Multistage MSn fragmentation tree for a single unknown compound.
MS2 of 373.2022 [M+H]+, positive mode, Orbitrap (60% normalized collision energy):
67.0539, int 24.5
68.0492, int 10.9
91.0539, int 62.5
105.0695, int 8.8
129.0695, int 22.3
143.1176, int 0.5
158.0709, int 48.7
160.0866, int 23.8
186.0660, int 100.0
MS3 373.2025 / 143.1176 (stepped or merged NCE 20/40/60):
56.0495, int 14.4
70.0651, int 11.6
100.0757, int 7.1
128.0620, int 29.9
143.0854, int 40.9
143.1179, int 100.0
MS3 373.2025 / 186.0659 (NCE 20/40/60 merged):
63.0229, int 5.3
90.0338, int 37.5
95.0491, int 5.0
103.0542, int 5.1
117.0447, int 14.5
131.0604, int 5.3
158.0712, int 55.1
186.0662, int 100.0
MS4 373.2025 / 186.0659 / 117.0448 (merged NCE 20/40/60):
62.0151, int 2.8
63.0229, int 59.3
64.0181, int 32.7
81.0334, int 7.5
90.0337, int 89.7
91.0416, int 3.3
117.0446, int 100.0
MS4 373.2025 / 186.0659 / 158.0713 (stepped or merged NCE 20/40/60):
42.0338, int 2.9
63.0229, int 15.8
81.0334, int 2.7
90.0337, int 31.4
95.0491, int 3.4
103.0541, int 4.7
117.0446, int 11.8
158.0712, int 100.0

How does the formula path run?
C23H25N4O+, minus C13H17N gives C10H8N3O+, minus CO gives C9H8N3+
FORMULA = C23H24N4O
SMILES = c1cc(C(=O)N2C3CCC2CC(c2ccccc2)C3)ccc1-c1n[nH]c(C)n1
